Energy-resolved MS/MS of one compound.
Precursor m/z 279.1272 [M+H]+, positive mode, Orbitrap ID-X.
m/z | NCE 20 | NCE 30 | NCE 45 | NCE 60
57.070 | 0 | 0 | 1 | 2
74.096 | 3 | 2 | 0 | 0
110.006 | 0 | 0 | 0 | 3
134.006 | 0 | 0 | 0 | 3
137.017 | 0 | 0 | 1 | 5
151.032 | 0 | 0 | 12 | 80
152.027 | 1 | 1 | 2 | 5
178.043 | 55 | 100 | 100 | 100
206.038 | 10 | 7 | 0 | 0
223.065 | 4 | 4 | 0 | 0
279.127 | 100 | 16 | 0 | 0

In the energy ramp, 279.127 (C13H19N4OS+) starts as the base peak and 178.043 (C8H8N3S+) ends as it.
Q: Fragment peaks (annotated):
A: 178.043 C8H8N3S+
Q: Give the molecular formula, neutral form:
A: C13H18N4OS
Q: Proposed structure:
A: CC(Nc1ncnc2ccsc12)C(=O)NC(C)(C)C
